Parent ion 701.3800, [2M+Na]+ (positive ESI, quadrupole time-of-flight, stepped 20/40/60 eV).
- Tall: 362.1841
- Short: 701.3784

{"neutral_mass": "339.1947", "formula": "C20H25N3O2", "precursor_ion": "C40H50N6NaO4+", "fragments": "362.1841 C20H25N3NaO2+"}
